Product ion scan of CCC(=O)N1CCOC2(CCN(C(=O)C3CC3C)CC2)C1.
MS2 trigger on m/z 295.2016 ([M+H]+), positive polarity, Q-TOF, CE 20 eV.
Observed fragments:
 Product m/z          int   Annotation
======================================
     213.160        1.000  C11H21N2O2+
     295.202        0.910  C16H27N2O3+
     239.176        0.260  C13H23N2O2+
      83.050        0.140       C5H7O+
     277.191        0.113  C16H25N2O2+
     178.123        0.079    C11H16NO+
     184.134        0.071   C10H18NO2+
      96.081        0.068      C6H10N+
     100.076        0.031     C5H10NO+
     195.150        0.021   C11H19N2O+
